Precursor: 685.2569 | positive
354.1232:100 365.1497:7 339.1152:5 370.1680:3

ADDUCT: [2M+Na]+
NEUTRAL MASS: 331.1332
FORMULA: C17H18FN3O3
INSTRUMENT: Bruker timsTOF Pro 2
COLLISION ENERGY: 40 eV
CCS: 254.2
